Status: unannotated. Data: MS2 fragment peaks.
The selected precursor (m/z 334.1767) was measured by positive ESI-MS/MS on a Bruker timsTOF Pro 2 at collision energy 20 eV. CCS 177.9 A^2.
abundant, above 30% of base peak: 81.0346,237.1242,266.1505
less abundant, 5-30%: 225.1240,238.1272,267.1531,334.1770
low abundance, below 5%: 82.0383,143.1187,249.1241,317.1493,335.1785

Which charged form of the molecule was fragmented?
[M+H]+
Based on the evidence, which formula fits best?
C17H23N3O4
Molecular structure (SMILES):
CC1CCC(C(N)=O)CN1C(=O)C1CC(=O)N(Cc2ccco2)C1
